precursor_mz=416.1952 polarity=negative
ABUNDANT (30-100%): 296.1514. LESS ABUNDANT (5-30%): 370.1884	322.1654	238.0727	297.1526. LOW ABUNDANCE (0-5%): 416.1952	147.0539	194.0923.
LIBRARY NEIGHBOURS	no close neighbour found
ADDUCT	[M+HCOO]-
FORMULA	C19H25N5O3
FRAGMENTS	370.1884 C19H24N5O3-; 296.1514 C16H18N5O-
NEUTRAL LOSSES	CH2O2 (formic acid from the adduct) to 370.1884
NAME	2-{6-[methyl({[3-(propan-2-yloxy)phenyl]methyl})amino]-9H-purin-9-yl}propane-1,3-diol
SMILES	CC(C)Oc1cccc(CN(C)c2ncnc3c2ncn3C(CO)CO)c1
INSTRUMENT	Bruker timsTOF Pro 2
COLLISION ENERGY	20/40/60 eV combined
CCS	200.6
